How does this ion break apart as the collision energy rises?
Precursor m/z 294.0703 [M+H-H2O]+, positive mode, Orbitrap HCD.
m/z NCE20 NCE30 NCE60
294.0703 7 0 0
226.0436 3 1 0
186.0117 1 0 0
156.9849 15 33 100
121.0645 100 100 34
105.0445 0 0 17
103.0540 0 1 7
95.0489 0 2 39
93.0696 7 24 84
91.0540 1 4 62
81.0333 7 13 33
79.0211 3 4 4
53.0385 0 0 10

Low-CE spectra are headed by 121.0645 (C8H9O+); high-CE spectra are headed by 156.9849 (C7H3ClFO+).
1. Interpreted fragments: 156.9849 C7H3ClFO+; 121.0645 C8H9O+; 95.0489 C6H7O+; 93.0696 C7H9+; 91.0540 C7H7+; 81.0333 C5H5O+
2. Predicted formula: C15H15ClFNO3
3. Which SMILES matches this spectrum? CC(O)(CNC(=O)c1c(F)cccc1Cl)Cc1ccco1
